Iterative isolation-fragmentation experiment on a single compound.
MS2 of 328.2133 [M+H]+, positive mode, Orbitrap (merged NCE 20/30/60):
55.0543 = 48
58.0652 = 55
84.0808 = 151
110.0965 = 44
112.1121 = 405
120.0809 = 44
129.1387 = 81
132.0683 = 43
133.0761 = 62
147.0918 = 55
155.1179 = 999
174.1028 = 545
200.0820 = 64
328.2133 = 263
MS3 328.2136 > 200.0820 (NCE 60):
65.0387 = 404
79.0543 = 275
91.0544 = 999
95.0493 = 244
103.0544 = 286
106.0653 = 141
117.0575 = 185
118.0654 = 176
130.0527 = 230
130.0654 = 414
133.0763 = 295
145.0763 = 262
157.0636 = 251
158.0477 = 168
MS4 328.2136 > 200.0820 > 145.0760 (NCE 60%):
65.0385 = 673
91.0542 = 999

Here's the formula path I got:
C18H26N5O+ -(C7H16N2)-> C11H10N3O+ -(C2HNO)-> C9H9N2+
Question: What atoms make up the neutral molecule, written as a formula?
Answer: C18H25N5O
Question: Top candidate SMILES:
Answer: CCN1CCC(NC(=O)Nc2ccnn2-c2ccccc2C)CC1
Question: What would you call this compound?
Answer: 1-(1-ethylpiperidin-4-yl)-3-[1-(2-methylphenyl)-1H-pyrazol-5-yl]urea
